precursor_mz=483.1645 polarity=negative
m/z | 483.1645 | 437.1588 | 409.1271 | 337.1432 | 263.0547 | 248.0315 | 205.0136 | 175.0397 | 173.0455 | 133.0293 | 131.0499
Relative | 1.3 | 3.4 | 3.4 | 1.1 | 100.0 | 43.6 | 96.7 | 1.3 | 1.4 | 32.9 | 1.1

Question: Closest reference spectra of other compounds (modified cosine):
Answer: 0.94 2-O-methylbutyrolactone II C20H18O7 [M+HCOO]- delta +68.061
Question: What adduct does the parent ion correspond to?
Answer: [M+HCOO]-
Question: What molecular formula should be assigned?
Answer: C25H26O7
Question: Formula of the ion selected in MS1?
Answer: C26H27O9-
Question: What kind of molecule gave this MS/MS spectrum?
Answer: Fatty Acyls / Fatty acid esters
Question: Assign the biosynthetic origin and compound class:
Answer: Shikimates and Phenylpropanoids > Lignans
Question: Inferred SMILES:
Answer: COC(=O)C1(Cc2ccc(O)c(CC=C(C)C)c2)OC(=O)C(OC)=C1c1ccc(O)cc1
Question: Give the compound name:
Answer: 2-O-methylbutyrolactone I
Question: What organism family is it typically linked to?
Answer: Trichocomaceae
Question: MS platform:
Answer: Orbitrap ID-X
Question: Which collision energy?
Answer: stepped or merged NCE 20/30/60
